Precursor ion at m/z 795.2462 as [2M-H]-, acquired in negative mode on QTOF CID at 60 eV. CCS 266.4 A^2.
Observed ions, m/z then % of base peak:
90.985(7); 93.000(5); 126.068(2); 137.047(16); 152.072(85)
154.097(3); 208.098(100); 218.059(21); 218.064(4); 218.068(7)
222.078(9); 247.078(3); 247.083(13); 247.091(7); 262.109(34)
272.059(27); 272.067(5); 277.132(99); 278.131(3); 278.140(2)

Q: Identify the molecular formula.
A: C16H22N4O6S
Q: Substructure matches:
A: amide; sulfone; methoxy; benzene ring
Q: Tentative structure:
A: CCCn1c(O)nnc1S(=O)(=O)C(C)C(=O)Nc1ccc(OC)c(OC)c1
